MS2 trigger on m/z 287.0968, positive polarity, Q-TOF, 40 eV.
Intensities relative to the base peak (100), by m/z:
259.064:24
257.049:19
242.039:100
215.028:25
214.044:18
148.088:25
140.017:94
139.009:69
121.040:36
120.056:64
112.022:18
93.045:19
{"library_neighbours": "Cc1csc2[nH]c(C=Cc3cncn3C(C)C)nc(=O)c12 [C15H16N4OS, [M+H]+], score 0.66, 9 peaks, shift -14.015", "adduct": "[M+H]+", "formula": "C14H14N4OS", "neutral_losses": "C2H4 (ethylene) to 259.064", "smiles": "CCn1nccc1C=Cc1nc(=O)c2c(C)csc2[nH]1"}
